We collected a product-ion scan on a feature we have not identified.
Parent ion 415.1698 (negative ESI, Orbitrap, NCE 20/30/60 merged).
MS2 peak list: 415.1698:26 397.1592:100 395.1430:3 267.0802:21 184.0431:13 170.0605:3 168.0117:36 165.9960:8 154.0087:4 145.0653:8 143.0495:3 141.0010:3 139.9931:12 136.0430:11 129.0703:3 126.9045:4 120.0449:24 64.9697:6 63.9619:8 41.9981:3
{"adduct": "[M-H]-", "neutral_mass": "416.1770", "precursor_ion": "C22H27N2O4S-", "fragments": "397.1592 C22H25N2O3S-, 267.0802 C12H15N2O3S-, 168.0117 C7H6NO2S-", "neutral_losses": "H2O (water) to 397.1592", "formula": "C22H28N2O4S", "rdbe": "10", "groups": "amide, alcohol, sulfonamide, benzene ring", "smiles": "CCN(CC)S(=O)(=O)c1ccc(CNC(=O)C2(O)CCc3ccccc3C2)cc1"}
